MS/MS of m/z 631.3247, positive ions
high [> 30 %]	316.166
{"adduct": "[2M+H]+", "neutral_mass": "315.1583", "formula": "C17H21N3O3", "fragments": "316.166 C17H22N3O3+", "instrument": "Bruker timsTOF Pro 2", "collision_energy": "20 eV", "ccs": "246.1"}
